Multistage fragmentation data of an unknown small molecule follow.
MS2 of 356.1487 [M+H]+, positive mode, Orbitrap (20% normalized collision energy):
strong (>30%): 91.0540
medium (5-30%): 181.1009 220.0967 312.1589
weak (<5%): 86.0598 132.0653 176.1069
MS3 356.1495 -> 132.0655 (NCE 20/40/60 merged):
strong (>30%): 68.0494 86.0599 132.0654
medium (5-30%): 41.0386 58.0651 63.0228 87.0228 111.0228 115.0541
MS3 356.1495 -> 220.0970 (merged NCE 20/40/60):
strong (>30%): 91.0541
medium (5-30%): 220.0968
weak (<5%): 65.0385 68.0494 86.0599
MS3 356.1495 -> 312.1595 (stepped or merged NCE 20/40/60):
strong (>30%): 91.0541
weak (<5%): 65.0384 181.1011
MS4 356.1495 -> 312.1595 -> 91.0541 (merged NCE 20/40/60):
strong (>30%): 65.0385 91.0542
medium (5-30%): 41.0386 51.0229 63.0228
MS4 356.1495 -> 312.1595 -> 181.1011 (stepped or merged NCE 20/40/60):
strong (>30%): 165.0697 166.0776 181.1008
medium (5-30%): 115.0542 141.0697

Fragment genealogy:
C20H22NO5+ -(C15H12O2)-> C5H10NO3+
C20H22NO5+ -(C8H8O2)-> C12H14NO3+
C20H22NO5+ -(CO2)-> C19H22NO3+ -(C12H15NO3)-> C7H7+
Formula	C20H21NO5
Smiles	O=C(OCc1ccccc1)C1CC(O)CN1C(=O)OCc1ccccc1
